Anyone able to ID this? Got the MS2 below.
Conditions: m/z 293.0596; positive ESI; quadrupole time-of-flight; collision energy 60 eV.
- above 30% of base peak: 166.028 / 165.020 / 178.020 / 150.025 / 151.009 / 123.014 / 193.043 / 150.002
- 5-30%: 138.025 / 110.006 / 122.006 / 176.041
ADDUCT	[M+H]+
PRECURSOR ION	C13H13N2O4S+
FORMULA	C13H12N2O4S
GROUPS	carboxylic acid; lactam; methoxy; benzene ring; thiazole
SMILES	O=C(O)C1CC(=O)N(c2nc3ccc(OC)cc3s2)C1
NAME	1-(6-methoxy-1,3-benzothiazol-2-yl)-5-oxopyrrolidine-3-carboxylic acid
